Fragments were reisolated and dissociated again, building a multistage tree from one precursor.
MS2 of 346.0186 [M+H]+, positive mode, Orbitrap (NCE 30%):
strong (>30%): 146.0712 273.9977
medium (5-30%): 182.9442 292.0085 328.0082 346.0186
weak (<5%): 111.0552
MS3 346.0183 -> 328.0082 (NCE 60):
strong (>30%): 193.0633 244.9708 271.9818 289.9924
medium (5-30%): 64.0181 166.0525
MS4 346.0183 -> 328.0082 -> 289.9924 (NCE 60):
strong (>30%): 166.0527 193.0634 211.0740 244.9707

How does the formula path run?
C15H13BrN3O2+ -(H2O)-> C15H11BrN3O+ -(C3H2)-> C12H9BrN3O+
{"formula": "C15H12BrN3O2", "smiles": "O=C1CCN(C(=O)c2ccc(Br)cc2)c2cnccc2N1"}
